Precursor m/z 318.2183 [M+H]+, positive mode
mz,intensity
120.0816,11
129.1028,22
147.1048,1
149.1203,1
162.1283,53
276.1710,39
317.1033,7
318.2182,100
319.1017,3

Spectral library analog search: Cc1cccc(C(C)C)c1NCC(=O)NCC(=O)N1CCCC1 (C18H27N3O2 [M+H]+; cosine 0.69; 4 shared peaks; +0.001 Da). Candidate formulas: C11H27N9S (0.0 ppm), C18H27N3O2 (+2.2 ppm), C17H32ClNO2 (-3.6 ppm), C13H28ClN7 (+4.9 ppm), C15H31N3O2S (-8.4 ppm); 13 CHNOPSFCl formulas within 10 ppm. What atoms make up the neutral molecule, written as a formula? C18H27N3O2. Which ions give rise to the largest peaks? 276.1710 C15H22N3O2+; 162.1283 C11H16N+; 129.1028 C6H13N2O+. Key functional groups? amide; aniline nitrogen; benzene ring; piperazine. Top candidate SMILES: CC(=O)N1CCN(C(=O)CNc2c(C)cccc2C(C)C)CC1. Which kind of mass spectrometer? Bruker timsTOF Pro 2. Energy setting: 20 eV. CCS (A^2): 173.1.
